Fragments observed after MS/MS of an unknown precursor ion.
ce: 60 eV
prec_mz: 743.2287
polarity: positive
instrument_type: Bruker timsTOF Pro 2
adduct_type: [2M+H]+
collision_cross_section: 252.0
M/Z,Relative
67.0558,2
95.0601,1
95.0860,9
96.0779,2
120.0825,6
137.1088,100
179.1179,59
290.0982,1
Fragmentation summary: 179.1179 C10H15N2O+; 95.0860 C7H11+. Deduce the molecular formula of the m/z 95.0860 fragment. C7H11+. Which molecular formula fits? C16H19F2N3O3S. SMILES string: Cc1nc(C2(NS(=O)(=O)c3c(F)cccc3F)CCCCCC2)no1. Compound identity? 2,6-difluoro-N-[1-(5-methyl-1,2,4-oxadiazol-3-yl)cycloheptyl]benzene-1-sulfonamide.
